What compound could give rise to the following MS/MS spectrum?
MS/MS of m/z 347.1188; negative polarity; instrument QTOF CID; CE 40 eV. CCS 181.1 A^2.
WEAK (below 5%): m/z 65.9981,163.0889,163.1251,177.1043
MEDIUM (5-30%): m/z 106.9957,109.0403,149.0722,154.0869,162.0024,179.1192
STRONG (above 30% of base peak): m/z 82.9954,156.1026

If [M-H]- is correct, the neutral compound is 347.1188 + 1.0073 = 348.1261 Da.
Formula: C16H20N4O3S, +1.3 ppm, RDBE 9 (one of 86 candidates at 10 ppm).
MS2 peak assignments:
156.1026 C8H14NO2-, loss of C8H5N3OS
154.0869 C8H12NO2-, loss of C8H7N3OS
82.9954 C4H3S-, loss of C12H16N4O3
Conclusion: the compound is c1(C(=O)N2CCCC(CCC(=O)O)C2)cn(Cc2cccs2)nn1, formula C16H20N4O3S.
